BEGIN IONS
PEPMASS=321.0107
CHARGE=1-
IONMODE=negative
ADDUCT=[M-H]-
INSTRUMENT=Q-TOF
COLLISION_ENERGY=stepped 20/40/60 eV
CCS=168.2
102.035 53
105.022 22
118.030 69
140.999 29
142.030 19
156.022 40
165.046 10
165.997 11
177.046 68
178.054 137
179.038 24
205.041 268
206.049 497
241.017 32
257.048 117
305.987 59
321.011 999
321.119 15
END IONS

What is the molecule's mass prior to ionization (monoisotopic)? 322.0179. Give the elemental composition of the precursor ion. C14H10ClN2O3S-. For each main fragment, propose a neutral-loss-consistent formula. 305.987 C13H7ClN2O3S-, 156.022 C7H7ClNO-, 118.030 C7H4NO-, 102.035 C7H4N-. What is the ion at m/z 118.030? C7H4NO-. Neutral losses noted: CH3 (a methyl radical) to 305.987. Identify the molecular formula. C14H11ClN2O3S. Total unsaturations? 10. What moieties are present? methoxy, aniline nitrogen, nitrile, sulfonamide, benzene ring, aryl chloride. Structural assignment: COc1ccc(Cl)c(NS(=O)(=O)c2ccc(C#N)cc2)c1.
